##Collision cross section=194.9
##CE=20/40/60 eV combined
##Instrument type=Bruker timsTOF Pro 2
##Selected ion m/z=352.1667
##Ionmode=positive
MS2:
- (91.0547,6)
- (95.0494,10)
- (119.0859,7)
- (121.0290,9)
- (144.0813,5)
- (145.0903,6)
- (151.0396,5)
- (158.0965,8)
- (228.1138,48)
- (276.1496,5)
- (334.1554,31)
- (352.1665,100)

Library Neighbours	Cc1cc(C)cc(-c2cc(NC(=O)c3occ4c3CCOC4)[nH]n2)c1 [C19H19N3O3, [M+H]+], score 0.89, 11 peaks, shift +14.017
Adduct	[M+H]+
Formula	C20H21N3O3
Smiles	Cc1cc(C)c(-c2cc(NC(=O)c3occ4c3CCOC4)[nH]n2)cc1C
Name	N-[3-(2,4,5-trimethylphenyl)-1H-pyrazol-5-yl]-4H,6H,7H-furo[3,4-c]pyran-1-carboxamide
